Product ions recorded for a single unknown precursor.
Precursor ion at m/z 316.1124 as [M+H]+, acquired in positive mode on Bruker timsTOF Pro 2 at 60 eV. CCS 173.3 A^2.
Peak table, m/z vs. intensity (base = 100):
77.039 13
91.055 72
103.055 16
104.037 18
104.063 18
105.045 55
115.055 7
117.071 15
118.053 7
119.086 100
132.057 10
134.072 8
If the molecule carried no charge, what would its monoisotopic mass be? 315.1041. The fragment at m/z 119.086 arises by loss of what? C7H7N3O2S. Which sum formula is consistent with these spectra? C16H17N3O2S. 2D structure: Cc1ccc(CS(=O)(=O)NCc2cncc(C#N)c2)cc1C.
